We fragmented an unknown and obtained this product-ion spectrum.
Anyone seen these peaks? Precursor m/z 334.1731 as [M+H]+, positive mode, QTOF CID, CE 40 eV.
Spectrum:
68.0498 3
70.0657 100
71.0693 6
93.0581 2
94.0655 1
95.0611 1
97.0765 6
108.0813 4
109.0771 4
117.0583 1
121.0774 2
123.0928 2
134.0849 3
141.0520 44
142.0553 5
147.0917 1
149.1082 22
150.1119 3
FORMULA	C18H21F2N3O
GROUPS	amide; benzene ring; pyrrolidine; pyrazole; aryl fluoride
SMILES	Cc1cc(F)c(CC(=O)N2CCCC2c2c(C)n[nH]c2C)cc1F
